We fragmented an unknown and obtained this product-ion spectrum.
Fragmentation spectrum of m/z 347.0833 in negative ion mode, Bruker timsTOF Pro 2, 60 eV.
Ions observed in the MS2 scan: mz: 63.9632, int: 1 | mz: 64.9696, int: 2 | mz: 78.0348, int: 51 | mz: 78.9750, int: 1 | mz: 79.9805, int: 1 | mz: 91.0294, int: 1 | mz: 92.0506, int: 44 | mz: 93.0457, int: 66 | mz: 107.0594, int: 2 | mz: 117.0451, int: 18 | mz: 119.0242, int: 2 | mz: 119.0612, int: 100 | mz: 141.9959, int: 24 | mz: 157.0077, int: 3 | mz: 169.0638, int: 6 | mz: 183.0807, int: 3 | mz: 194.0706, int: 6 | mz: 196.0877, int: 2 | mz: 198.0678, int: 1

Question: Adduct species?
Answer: [M-H]-
Question: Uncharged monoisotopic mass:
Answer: 348.0892
Question: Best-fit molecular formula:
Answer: C15H16N4O4S
Question: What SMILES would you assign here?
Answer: O=C(O)c1cccc(N2CCN(S(=O)(=O)c3cccnc3)CC2)n1
